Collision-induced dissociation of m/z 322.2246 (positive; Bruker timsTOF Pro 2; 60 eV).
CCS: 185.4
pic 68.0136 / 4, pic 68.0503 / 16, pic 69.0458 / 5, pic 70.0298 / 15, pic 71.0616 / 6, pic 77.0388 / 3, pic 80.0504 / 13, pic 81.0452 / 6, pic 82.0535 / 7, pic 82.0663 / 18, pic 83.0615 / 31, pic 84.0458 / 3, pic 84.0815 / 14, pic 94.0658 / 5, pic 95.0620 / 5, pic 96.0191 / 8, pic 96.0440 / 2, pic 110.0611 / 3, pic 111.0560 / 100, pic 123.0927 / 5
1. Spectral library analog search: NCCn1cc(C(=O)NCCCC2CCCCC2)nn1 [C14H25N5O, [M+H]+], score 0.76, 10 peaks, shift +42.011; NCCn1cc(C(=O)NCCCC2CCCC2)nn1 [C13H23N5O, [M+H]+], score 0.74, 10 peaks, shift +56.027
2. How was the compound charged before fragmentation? [M+H]+
3. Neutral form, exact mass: 321.2165
4. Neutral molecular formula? C16H27N5O2
5. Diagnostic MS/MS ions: 84.0815 = tetrahydropyridinium (piperidine type)
6. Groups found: amide; primary amine; piperidine
7. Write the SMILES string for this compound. NCCn1cc(C(=O)N2CCC(OCC3CCCC3)CC2)nn1
